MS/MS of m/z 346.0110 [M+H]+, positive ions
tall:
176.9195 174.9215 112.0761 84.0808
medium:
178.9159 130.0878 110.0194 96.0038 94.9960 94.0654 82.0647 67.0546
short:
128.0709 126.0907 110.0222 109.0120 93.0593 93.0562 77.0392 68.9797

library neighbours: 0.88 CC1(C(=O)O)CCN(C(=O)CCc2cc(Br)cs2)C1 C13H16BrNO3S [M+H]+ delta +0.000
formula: C13H16BrNO3S
groups: carboxylic acid, amide, piperidine, thiophene, aryl bromide
smiles: O=C(O)C1CCN(C(=O)CCc2cc(Br)cs2)CC1
name: 1-[3-(4-bromothiophen-2-yl)propanoyl]piperidine-4-carboxylic acid
instrument: Bruker timsTOF Pro 2
collision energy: 60 eV
ccs: 170.3
